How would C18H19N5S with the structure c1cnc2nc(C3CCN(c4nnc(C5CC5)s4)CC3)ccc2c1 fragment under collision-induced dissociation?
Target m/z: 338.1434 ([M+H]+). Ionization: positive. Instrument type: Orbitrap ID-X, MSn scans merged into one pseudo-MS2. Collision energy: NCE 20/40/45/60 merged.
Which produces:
S (>30%): m/z 197.1073 [C13H13N2+] / 338.1430 [C18H20N5S+]
M (5-30%): m/z 154.0651 [C11H8N+] / 168.0682 [C11H8N2+] / 169.0760 [C11H9N2+] / 171.0916 [C11H11N2+] / 181.0760 [C12H9N2+] / 182.0839 [C12H10N2+] / 195.0917 [C13H11N2+]
W (<5%): m/z 140.0494 [C10H6N+] / 141.0572 [C10H7N+] / 155.0603 [C10H7N2+] / 179.0604 [C12H7N2+] / 193.0761 [C13H9N2+] / 194.0839 [C13H10N2+] / 256.0905
